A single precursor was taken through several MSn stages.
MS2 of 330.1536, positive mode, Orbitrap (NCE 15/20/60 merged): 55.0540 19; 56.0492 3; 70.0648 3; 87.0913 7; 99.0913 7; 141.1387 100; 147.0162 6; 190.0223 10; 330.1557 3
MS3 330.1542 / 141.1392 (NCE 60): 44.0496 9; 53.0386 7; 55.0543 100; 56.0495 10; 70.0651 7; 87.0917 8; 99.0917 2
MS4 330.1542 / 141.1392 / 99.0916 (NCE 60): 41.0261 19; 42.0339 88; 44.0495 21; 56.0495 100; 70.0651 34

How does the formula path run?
C14H19F3N5O+, minus C6H2F3N3O gives C8H17N2+, minus C3H6 gives C5H11N2+
What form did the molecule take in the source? [M+H]+
Composition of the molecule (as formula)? C14H18F3N5O
What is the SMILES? FC(F)(F)c1cc(NC(=O)N2CCN(C3CCC3)CC2)ncn1
